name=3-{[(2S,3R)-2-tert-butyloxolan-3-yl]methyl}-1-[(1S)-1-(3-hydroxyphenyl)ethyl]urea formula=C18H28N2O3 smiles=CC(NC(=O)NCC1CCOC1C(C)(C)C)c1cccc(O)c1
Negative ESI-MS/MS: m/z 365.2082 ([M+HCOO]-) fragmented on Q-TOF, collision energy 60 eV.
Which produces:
**high, above 30% of base peak** 119.0501 136.0764
**mid, 5-30%** 93.0340 134.0609
**low, below 5%** 95.0494 147.0333
CCS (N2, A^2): 200.2
